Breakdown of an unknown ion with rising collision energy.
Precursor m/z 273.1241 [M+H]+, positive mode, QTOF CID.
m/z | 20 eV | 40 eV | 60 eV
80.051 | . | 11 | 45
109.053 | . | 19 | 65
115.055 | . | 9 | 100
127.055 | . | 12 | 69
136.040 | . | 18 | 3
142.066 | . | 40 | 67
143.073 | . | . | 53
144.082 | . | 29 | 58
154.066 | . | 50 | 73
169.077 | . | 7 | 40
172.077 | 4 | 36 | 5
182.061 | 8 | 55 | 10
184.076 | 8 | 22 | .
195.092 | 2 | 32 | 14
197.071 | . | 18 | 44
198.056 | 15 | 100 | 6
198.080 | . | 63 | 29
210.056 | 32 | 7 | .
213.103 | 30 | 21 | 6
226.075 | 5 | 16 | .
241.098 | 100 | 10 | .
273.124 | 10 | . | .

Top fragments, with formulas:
241.098 C14H13N2O2+; 226.075 C13H10N2O2+; 213.103 C13H13N2O+; 210.056 C13H8NO2+; 198.080 C12H10N2O+; 198.056 C12H8NO2+; 197.071 C12H9N2O+; 195.092 C13H11N2+
What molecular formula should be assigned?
C15H16N2O3
Structure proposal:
c1ccc(COC)cc1NC(=O)c1ccn(C)c(=O)c1
